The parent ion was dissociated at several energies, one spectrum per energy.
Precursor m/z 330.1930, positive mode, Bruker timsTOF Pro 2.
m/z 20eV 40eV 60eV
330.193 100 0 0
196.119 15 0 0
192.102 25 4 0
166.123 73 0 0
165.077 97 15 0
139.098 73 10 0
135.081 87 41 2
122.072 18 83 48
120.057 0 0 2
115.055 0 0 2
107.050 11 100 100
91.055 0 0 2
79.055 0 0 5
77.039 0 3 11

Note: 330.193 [C17H24N5O2+] is the top peak at low CE, replaced by 107.050 [C7H7O+] once the energy is high.
{"adduct": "[M+H]+", "fragments": "196.119 C8H14N5O+, 192.102 C11H14NO2+, 166.123 C10H16NO+, 165.077 C7H9N4O+, 139.098 C6H11N4+, 135.081 C9H11O+, 122.072 C6H8N3+, 107.050 C7H7O+", "formula": "C17H23N5O2", "smiles": "CC(Cc1ccc(O)cc1)N(C)C(=O)NC1CCCn2ncnc21"}
